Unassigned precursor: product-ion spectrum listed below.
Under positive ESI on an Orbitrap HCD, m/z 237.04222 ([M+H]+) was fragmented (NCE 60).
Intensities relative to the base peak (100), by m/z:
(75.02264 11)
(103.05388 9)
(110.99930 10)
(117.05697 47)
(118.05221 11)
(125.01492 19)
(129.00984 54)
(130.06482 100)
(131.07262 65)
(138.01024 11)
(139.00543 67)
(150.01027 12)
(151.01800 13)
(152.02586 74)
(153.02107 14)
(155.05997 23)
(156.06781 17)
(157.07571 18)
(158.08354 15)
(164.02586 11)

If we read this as [M+H]+, the neutral should be 237.04222 - 1.0073 = 236.0349 Da.
Mass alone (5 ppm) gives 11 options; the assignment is C11H9ClN2O2, error -1.3 ppm, RDBE 8.
Product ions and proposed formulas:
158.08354 C10H10N2+, loss of CClO2
157.07571 C10H9N2+, loss of CHClO2
156.06781 C10H8N2+, loss of CH2ClO2
155.05997 C10H7N2+, loss of CH3ClO2
125.01492 C7H6Cl+, loss of C4H4N2O2; chlorobenzyl
Here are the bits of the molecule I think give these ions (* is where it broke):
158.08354 *c1ccc(-n2ncc(*)c2C)cc1
157.07571 *c1ccc(-n2ncc(*)c2C)cc1
156.06781 *c1ccc(-n2ncc(*)c2C)cc1
155.05997 *c1ccc(-n2ncc(*)c2C)cc1
Name: 1-(4-chlorophenyl)-5-methyl-1H-pyrazole-4-carboxylic acid; Formula: C11H9ClN2O2; SMILES: OC(=O)c1cnn(-c2ccc(Cl)cc2)c1C
